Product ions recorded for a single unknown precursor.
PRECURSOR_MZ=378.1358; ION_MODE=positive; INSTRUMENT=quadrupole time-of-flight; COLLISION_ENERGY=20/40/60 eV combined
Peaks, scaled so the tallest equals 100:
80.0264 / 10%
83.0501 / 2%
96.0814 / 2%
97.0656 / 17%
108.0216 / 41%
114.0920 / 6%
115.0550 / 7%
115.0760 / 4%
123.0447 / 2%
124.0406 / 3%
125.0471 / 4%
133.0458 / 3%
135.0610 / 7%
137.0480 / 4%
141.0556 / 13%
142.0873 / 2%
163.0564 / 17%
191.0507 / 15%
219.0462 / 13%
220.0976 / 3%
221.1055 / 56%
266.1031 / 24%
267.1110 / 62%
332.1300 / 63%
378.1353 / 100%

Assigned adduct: [M+H]+. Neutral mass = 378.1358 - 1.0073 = 377.1285 Da.
Searched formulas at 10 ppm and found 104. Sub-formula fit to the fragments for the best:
C12H20FN7O4S +1.0 ppm, 97%
C11H18F2N9O2P -1.0 ppm, 96%
C19H20FNO6 +2.8 ppm, 95%
Fragment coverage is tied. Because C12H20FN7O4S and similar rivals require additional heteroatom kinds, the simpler C19H20FNO6 is chosen (+2.8 ppm; RDBE 10).
Candidate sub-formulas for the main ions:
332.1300 C18H19FNO4+, loss of formic acid (or H2O + CO) (CH2O2)
219.0462 C12H8FO3+, loss of C7H13NO3
191.0507 C11H8FO2+, loss of C8H13NO4
163.0564 C10H8FO+, loss of C9H13NO5
97.0656 C6H9O+, loss of C13H12FNO5
Assigned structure c1cc(OCc2ccc(C(=O)NC(C(=O)O)C3CCCOC3)o2)ccc1F; molecular formula C19H20FNO6.
